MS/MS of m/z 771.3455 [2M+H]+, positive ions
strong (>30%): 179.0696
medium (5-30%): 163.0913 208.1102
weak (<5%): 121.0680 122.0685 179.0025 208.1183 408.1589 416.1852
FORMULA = C22H24FNO4
FRAGMENTS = 179.0696 C10H11O3+, 163.0913 C11H12F+
SMILES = CC(NC(=O)C1(c2ccc(F)cc2)CCCC1)c1ccc(OCC(=O)O)cc1
NAME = 2-[4-(1-{[1-(4-fluorophenyl)cyclopentyl]formamido}ethyl)phenoxy]acetic acid
INSTRUMENT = Bruker timsTOF Pro 2
COLLISION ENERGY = 60 eV
CCS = 258.2
